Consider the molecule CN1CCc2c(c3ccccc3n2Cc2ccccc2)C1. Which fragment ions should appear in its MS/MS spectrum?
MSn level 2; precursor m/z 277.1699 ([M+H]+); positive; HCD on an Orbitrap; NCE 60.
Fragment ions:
# MZ	INTENSITY	assignment
91.054	1.00	C7H7+
44.049	0.15	C2H6N+
